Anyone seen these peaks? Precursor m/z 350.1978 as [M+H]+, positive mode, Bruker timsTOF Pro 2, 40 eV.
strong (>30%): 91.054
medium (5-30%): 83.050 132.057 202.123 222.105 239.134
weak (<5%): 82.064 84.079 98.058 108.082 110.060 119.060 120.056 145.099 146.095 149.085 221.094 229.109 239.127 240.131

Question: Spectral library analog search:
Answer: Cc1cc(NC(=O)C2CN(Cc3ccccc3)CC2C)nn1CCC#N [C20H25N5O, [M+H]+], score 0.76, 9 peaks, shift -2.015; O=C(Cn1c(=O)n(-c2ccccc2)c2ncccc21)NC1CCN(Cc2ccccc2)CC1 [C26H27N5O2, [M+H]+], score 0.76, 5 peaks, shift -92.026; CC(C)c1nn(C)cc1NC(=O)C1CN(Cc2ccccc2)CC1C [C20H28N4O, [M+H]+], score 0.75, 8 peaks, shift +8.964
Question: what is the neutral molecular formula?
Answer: C20H23N5O
Question: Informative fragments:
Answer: 91.054 = benzyl/tropylium
Question: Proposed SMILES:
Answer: C1(C(=O)NCc2nc3cccnc3[nH]2)CN(Cc2ccccc2)CC1C
